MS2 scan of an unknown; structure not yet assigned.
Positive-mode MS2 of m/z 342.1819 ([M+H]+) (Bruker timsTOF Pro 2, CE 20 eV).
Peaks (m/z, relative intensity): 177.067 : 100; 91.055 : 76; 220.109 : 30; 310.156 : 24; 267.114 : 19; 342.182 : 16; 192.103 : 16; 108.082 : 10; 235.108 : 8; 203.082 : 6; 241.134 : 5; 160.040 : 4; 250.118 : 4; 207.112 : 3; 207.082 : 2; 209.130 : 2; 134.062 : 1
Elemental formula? C19H23N3O3. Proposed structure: COCCN(Cc1ccccc1)C(=O)c1ccc(CNC(N)=O)cc1. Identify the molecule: N-benzyl-4-[(carbamoylamino)methyl]-N-(2-methoxyethyl)benzamide.
